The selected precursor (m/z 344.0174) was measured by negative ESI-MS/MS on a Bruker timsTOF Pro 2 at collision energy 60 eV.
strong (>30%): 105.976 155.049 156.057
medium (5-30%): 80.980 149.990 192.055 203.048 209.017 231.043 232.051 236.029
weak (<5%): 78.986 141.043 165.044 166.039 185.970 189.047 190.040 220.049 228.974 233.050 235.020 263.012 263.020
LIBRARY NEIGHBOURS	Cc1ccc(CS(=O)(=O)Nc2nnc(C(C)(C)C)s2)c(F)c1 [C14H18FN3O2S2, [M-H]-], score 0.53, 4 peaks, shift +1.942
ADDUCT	[M-H]-
FORMULA	C15H11N3O3S2
FRAGMENTS	236.029 C13H6N3S-, 156.057 C9H6N3-, 80.980 C4HS-
SMILES	CS(=O)(=O)c1cc(-c2nc(-c3cccc4[nH]ccc34)no2)cs1
NAME	4-[5-(5-methanesulfonylthiophen-3-yl)-1,2,4-oxadiazol-3-yl]-1H-indole
